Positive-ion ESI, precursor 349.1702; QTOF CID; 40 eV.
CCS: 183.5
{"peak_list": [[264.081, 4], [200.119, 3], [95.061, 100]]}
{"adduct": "[M+H]+", "candidate_formulas": "C9H26ClFN8OS (+1.8 ppm), C16H29ClN2O2S (-2.6 ppm), C17H24N4O2S (+2.7 ppm), C13H24N4O7 (-4.5 ppm), C20H26FO2P (-7.2 ppm); 55 CHNOPSFCl formulas within 10 ppm", "formula": "C17H24N4O2S", "smiles": "Cc1ccc(S(=O)(=O)N2CCCCC2)cc1NCc1nccn1C"}
